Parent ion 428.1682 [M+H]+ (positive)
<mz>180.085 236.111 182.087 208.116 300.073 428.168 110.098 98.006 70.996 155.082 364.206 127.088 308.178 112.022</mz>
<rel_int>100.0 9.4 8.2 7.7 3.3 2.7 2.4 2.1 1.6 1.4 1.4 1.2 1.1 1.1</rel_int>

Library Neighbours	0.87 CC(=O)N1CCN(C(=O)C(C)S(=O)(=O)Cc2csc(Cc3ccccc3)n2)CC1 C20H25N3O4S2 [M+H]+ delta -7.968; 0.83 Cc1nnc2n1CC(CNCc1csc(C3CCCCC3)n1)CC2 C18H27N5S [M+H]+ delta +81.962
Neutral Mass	427.1599
Formula	C19H29N3O4S2
Fragments	300.073 C13H18NO3S2+; 180.085 C10H14NS+
Rdbe	7
Smiles	CC(=O)N1CCN(C(=O)C(C)S(=O)(=O)Cc2csc(C3CCCCC3)n2)CC1
Instrument	Bruker timsTOF Pro 2
Collision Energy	40 eV
Ccs	192.9
